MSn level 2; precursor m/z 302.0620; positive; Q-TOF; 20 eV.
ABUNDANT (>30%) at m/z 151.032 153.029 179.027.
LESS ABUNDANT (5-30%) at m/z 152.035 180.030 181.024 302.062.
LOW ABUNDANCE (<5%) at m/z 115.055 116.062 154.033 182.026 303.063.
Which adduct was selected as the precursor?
[M+H]+
Empirical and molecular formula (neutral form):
C13H16ClNO3S
Best-matching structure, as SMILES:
C(CNC(=O)C1(c2cccc(Cl)c2)CC1)S(C)(=O)=O
